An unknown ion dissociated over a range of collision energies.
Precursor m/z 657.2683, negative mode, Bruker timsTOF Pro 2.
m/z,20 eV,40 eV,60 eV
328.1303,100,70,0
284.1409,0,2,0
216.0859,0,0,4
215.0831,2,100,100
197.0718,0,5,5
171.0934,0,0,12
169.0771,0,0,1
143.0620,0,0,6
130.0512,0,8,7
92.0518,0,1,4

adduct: [2M-H]-
fragments: 328.1303 C17H18N3O4-, 171.0934 C11H11N2-
formula: C17H19N3O4
smiles: O=C(O)C1COCCN1C(=O)CCc1cnn(-c2ccccc2)c1
